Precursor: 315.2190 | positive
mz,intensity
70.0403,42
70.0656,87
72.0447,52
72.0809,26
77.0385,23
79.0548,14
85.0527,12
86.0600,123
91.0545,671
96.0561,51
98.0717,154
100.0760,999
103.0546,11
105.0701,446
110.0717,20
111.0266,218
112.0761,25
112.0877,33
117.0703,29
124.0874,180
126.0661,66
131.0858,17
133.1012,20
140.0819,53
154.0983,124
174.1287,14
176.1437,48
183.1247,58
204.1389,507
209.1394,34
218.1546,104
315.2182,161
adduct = [M+H]+
candidate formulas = C16H31N2O2P (-1.9 ppm), C8H27FN10S (-2.4 ppm), C18H26N4O (+3.4 ppm), C15H30N4OS (-7.3 ppm); 13 CHNOPSFCl formulas within 10 ppm
formula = C18H26N4O
diagnostic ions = 100.0760 = methylene-morpholinium; 91.0545 = benzyl/tropylium
name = 2-(4-ethyl-4H-1,2,4-triazol-3-yl)-4-(3-phenylbutyl)morpholine
smiles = CCn1cnnc1C1CN(CCC(C)c2ccccc2)CCO1
instrument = Bruker timsTOF Pro 2
collision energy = 40 eV
ccs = 172.5
